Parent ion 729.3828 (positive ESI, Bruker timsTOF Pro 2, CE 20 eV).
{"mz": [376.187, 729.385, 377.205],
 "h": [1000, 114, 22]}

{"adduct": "[2M+Na]+", "formula": "C18H23N7O", "rdbe": "11"}
